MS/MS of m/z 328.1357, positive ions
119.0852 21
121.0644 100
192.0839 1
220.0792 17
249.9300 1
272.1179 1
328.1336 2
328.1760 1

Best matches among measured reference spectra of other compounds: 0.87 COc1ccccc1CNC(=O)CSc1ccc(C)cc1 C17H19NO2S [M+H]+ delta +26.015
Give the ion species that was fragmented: [M+H]+
Predicted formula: C19H21NO2S
Enter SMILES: CCc1ccc(C2SCC(=O)N2Cc2ccc(OC)cc2)cc1
Which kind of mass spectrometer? Orbitrap ID-X
Collision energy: 15% (normalized)
